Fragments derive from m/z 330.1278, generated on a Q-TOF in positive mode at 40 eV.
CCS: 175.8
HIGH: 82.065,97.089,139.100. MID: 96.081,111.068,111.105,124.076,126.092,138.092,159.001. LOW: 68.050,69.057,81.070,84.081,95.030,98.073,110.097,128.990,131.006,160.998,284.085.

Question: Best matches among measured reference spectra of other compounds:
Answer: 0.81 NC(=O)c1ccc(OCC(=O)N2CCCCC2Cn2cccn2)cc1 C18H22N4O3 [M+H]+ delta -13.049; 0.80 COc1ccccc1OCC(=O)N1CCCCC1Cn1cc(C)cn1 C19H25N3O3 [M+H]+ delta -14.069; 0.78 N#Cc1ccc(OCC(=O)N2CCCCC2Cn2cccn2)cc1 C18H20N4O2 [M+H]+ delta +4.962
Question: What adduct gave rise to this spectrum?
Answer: [M+H]+
Question: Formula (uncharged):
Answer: C16H21ClFNO3
Question: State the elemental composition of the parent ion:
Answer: C16H22ClFNO3+
Question: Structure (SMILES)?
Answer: c1cc(F)c(Cl)cc1OCC(=O)N1CCCCC1COCC
